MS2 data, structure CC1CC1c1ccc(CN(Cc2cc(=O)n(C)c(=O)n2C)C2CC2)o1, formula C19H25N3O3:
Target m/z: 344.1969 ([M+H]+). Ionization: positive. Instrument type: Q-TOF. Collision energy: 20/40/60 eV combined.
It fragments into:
> 30 %: 135.0809 [C9H11O+] 222.1243 [C11H16N3O2+]. 5–30 %: 344.1975 [C19H26N3O3+] 139.0870 91.0543 [C7H7+] 107.0492 [C7H7O+] 162.0918 [C10H12NO+] 153.0664 [C7H9N2O2+] 190.1231 [C12H16NO+] 79.0546 [C6H7+] 69.0337 [C4H5O+]. ≤ 5 %: 125.0712 [C6H9N2O+] 77.0387 [C6H5+] 148.0769 [C9H10NO+] 167.0818 [C8H11N2O2+] 141.0660 [C6H9N2O2+] 193.0976 [C10H13N2O2+] 96.0450 134.0604 [C8H8NO+] 95.0496 [C6H7O+].
CCS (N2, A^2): 176.9
